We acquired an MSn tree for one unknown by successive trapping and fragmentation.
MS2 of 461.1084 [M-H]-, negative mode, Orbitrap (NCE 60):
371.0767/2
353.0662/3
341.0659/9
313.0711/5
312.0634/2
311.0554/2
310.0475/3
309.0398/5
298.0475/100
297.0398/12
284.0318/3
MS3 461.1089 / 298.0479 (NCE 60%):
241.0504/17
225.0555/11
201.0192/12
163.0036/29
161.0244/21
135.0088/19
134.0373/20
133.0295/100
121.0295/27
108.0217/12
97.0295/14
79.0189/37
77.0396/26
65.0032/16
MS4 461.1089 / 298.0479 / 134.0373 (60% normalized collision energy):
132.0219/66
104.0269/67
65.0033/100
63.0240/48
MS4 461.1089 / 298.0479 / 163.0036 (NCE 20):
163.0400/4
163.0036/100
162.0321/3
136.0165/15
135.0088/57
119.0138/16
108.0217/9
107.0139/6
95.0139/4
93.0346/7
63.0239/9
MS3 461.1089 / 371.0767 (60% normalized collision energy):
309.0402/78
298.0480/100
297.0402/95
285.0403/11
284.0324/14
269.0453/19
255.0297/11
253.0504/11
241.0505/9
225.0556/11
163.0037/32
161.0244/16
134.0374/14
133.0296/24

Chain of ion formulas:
C22H21O11-, minus C6H11O5 gives C16H10O6-, minus C8H4O4 gives C8H6O2-
C22H21O11-, minus C3H6O3 gives C19H15O8-
Q: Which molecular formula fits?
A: C22H22O11
Q: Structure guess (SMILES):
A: OC1C(O)C(CO)OC(c2c(O)cc3oc(-c4ccc(O)c(OC)c4)cc(=O)c3c2O)C1O
Q: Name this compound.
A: Isoscoparin
